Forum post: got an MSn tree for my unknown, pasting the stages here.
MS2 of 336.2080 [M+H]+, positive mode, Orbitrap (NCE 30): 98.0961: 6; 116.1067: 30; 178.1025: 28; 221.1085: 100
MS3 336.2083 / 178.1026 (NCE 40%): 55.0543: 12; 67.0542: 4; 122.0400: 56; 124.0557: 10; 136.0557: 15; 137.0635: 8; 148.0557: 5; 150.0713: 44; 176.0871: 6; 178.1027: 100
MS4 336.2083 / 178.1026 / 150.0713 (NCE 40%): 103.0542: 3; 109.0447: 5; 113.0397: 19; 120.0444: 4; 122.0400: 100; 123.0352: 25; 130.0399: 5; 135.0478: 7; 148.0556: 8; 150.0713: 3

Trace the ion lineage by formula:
C18H27FN3O2+, minus C7H14N2O2 gives C11H13FN+, minus C2H4 gives C9H9FN+
Q: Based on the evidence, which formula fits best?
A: C18H26FN3O2
Q: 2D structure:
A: CC(O)C1CCN(C(=O)NC2CCCN(c3ccccc3F)C2)C1
